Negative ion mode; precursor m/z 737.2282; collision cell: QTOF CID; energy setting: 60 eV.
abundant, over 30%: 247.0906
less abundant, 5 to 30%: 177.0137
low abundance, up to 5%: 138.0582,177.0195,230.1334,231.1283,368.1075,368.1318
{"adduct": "[2M-H]-", "formula": "C16H23N3O3S2", "smiles": "c1cccc2c(=O)n(CCC(C)C)c(SCCCS(N)(=O)=O)nc12", "name": "3-{[3-(3-methylbutyl)-4-oxo-3,4-dihydroquinazolin-2-yl]sulfanyl}propane-1-sulfonamide"}
